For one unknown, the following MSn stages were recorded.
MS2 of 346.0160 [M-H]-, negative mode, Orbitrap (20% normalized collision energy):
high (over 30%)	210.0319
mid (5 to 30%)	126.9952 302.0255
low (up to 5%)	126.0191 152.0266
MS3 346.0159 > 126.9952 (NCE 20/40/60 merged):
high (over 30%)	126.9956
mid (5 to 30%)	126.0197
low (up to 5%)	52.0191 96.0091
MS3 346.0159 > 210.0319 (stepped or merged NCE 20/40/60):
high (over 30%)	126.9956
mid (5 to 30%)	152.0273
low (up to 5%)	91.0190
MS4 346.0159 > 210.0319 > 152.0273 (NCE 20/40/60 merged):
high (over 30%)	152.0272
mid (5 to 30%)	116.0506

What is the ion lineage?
C13H13ClNO6S- -(C7H9NO5S)-> C6H4ClO-
C13H13ClNO6S- -(C3H4O4S)-> C10H9ClNO2- -(C2H2O2)-> C8H7ClN-
Q: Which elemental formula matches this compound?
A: C13H14ClNO6S
Q: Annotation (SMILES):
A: O=C(O)C1CS(=O)(=O)CCN1C(=O)COc1ccccc1Cl
